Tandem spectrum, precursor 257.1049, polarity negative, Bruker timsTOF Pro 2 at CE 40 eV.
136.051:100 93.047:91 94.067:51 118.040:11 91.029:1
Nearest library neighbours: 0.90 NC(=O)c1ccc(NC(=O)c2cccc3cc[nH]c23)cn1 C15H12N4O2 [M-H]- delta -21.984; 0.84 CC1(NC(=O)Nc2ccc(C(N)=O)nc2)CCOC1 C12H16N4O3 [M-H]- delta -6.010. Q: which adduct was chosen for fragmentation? [M-H]-. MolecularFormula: C13H14N4O2. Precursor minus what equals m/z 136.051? C7H7NO. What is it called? 6-(2,5-dimethyl-1H-pyrrole-3-amido)pyridine-2-carboxamide. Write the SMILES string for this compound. Cc1cc(C(=O)Nc2cccc(C(N)=O)n2)c(C)[nH]1.
